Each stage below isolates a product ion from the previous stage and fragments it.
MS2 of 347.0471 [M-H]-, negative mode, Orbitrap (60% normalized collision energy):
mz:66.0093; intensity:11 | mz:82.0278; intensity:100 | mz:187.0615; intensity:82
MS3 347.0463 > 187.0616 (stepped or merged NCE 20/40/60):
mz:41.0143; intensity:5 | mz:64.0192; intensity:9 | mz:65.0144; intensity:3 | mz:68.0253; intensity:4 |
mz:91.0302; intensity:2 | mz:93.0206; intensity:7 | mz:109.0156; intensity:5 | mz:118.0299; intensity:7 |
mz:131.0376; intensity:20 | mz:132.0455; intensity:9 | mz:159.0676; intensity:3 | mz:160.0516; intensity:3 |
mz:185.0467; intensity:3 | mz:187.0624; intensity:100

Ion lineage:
C16H13Cl2N4O- -(C7H6Cl2)-> C9H7N4O-
Top-ranked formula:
C16H14Cl2N4O
Give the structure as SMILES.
Clc1cccc(Cl)c1COc1cccc(CNc2ncn[nH]2)c1
